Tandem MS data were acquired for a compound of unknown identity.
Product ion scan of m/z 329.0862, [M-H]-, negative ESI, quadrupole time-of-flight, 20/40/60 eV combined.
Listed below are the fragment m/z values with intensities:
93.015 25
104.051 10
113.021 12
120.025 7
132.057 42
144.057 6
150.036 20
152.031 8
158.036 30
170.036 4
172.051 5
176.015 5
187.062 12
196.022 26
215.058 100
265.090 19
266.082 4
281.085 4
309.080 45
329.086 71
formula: C16H12F2N4O2
smiles: O=C(CNC(=O)c1ccc(F)cc1F)Nc1ccc2c[nH]nc2c1
